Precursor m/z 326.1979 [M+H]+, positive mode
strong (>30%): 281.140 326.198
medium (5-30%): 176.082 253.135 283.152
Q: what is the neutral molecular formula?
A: C18H23N5O
Q: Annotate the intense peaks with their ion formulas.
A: 281.140 C16H17N4O+; 176.082 C9H10N3O+
Q: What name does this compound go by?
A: N-{3-[(dimethylamino)methyl]phenyl}-6-(pyrrolidin-1-yl)pyridazine-3-carboxamide
Q: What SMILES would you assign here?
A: C(c1cccc(NC(=O)c2ccc(N3CCCC3)nn2)c1)N(C)C
Q: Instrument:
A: Bruker timsTOF Pro 2
Q: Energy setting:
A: 20 eV
Q: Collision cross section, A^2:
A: 192.2
